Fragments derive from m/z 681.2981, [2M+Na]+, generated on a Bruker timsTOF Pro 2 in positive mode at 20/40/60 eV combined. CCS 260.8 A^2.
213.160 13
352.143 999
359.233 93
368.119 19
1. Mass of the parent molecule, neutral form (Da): 329.1540
2. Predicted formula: C18H20FN3O2
3. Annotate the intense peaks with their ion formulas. 352.143 C18H20FN3NaO2+
